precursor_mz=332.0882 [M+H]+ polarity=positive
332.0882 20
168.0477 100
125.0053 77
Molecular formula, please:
C16H17N3OS2
Structure, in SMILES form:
Cc1csc(C(=O)NCCn2nc(-c3cccs3)cc2C)c1
Which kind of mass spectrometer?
Orbitrap ID-X
Energy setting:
merged NCE 20/30/60
